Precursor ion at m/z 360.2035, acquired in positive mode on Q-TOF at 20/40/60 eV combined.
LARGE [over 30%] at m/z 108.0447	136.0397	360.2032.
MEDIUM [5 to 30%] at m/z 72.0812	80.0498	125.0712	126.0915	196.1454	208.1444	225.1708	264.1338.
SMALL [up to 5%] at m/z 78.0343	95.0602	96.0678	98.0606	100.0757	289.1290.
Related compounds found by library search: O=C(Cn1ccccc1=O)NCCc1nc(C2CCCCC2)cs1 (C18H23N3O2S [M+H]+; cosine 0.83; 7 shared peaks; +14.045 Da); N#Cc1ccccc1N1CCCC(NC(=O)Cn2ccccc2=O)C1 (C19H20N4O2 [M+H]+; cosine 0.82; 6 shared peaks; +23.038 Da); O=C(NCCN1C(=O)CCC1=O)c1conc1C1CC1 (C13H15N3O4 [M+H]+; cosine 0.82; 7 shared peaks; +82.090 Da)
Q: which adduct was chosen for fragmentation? [M+H]+
Possible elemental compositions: C18H25N5O3 (+1.3 ppm), C18H25F4N3 (-6.2 ppm), C15H29N5O3S (-8.0 ppm), C15H26F5N3O (-9.4 ppm), C23H25N3O (-9.9 ppm); 40 CHNOPSFCl formulas within 10 ppm
Formula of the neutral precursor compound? C18H25N5O3
Annotate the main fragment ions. 136.0397 C7H6NO2+; 108.0447 C6H6NO+; 80.0498 C5H6N+
Compound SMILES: CCN1CCOC(CNC(=O)Cn2ccccc2=O)C1c1ccnn1C
